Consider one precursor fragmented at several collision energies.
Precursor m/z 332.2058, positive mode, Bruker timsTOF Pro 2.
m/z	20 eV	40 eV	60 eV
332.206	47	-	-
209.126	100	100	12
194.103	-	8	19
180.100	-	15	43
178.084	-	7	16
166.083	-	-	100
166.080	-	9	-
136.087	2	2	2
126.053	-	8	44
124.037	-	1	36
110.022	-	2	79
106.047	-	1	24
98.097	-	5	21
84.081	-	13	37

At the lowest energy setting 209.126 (C9H16F3N2+) is the base peak; at the highest, 166.083 (C7H11F3N+) is.
ADDUCT: [M+H]+
FRAGMENTS: 209.126 C9H16F3N2+, 194.103 C8H13F3N2+, 180.100 C8H13F3N+, 178.084 C8H11F3N+, 166.083 C7H11F3N+, 126.053 C4H7F3N+, 124.037 C4H5F3N+, 110.022 C3H3F3N+
FORMULA: C15H24F3N5
NAME: 1-[(5-cyclopropyl-4-methyl-4H-1,2,4-triazol-3-yl)methyl]-2,2-dimethyl-4-(2,2,2-trifluoroethyl)piperazine
SMILES: Cn1c(CN2CCN(CC(F)(F)F)CC2(C)C)nnc1C1CC1
